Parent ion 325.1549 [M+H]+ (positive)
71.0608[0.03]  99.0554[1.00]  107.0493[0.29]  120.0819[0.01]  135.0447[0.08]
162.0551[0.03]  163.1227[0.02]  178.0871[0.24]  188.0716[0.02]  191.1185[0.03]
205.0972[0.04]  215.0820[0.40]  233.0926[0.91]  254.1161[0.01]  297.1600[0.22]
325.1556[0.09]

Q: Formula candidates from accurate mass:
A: C19H20N2O3 (+0.7 ppm), C9H18F2N8O3 (+1.9 ppm), C18H25ClO3 (-4.9 ppm); 44 CHNOPSFCl formulas within 10 ppm
Q: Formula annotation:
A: C19H20N2O3
Q: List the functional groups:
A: amide; lactam; phenol; benzene ring; piperazine
Q: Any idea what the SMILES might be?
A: c1cccc(C2C(=O)NCCN2C(=O)Cc2cccc(O)c2)c1C
Q: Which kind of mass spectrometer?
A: Bruker timsTOF Pro 2
Q: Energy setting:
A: 20 eV
Q: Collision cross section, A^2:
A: 177.9
